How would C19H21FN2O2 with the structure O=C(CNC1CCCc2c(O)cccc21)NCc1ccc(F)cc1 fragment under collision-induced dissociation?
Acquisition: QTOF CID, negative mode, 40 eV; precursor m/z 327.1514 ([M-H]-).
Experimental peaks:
peak 95.0303 25 <C6H4F->
peak 119.0510 10
peak 122.0412 3 <C7H5FN->
peak 123.0614 4
peak 124.0571 3 <C7H7FN->
peak 143.0499 7 <C10H7O->
peak 145.0665 47
peak 147.0813 11 <C10H11O->
peak 150.0353 5
peak 160.0771 48 <C10H10NO->
peak 166.0672 17 <C9H9FNO->
peak 174.0911 2 <C11H12NO->
peak 179.0626 3 <C9H8FN2O->
peak 181.0786 100 <C9H10FN2O->
CCS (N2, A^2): 174.7
